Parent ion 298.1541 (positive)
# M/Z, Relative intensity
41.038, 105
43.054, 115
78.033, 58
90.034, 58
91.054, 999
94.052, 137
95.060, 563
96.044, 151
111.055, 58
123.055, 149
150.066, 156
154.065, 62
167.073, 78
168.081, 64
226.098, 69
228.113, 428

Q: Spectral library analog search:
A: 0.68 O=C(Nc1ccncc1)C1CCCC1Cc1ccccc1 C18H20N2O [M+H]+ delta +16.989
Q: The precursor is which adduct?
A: [M+H]+
Q: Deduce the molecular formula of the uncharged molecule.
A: C17H19N3O2
Q: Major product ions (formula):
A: 228.113 C13H14N3O+, 150.066 C7H8N3O+, 123.055 C6H7N2O+, 95.060 C5H7N2+, 94.052 C5H6N2+, 91.054 C7H7+, 43.054 C3H7+, 41.038 C3H5+
Q: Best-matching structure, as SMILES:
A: CC(C)C(=O)Nc1cc(C(=O)NCc2ccccc2)ccn1
Q: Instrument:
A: Orbitrap ID-X
Q: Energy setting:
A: 60% (normalized)
